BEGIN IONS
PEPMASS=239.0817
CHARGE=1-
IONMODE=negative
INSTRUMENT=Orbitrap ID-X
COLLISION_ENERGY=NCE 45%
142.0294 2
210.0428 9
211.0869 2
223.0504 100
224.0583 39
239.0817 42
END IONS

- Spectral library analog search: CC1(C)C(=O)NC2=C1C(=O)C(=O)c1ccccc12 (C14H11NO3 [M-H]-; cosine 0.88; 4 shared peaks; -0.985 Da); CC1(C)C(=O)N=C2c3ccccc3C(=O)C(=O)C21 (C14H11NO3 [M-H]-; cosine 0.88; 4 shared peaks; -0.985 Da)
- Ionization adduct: [M-H]-
- Formulas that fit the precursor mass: C9H13ClN6 (-0.2 ppm), C7H9FN8O (+2.7 ppm), C14H12N2O2 (-3.8 ppm), C7H17FN4S2 (+4.6 ppm), C6H14ClFN6O (-5.0 ppm); 8 CHNOPSFCl formulas within 5 ppm
- What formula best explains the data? C14H12N2O2
- Present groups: ketone; benzene ring; imidazole
- Annotation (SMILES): CC(C)c1nc2c([nH]1)C(=O)C(=O)c1ccccc1-2
